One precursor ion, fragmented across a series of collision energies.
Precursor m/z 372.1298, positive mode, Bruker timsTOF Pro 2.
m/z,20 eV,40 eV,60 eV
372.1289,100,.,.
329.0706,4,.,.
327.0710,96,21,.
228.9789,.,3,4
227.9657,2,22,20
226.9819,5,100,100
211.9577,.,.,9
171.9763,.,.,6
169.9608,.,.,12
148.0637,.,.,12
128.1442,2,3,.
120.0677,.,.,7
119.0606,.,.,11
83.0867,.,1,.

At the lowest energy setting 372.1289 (C16H27BrN3O2+) is the base peak; at the highest, 226.9819 (C8H8BrN2O+) is.
adduct	[M+H]+
formula	C16H26BrN3O2
smiles	Cc1c(Br)cc(C(=O)NC(CC(C)C)CN(C)C)c(=O)n1C
